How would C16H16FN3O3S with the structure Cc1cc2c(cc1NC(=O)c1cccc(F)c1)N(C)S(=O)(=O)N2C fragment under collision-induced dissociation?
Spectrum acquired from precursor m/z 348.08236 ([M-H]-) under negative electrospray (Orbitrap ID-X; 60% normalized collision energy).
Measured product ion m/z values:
41.99827 0.142 <CNO->
75.02385 0.146 <C6H3->
95.03015 0.779 <C6H4F->
145.06467 0.055
158.07256 0.035
160.08815 0.073 <C9H10N3->
172.05185 0.494
186.06751 0.213
188.08327 0.032 <C10H10N3O->
250.07918 0.155 <C15H9FN3->
268.08971 1.000 <C15H11FN3O->
284.12137 0.052 <C16H15FN3O->
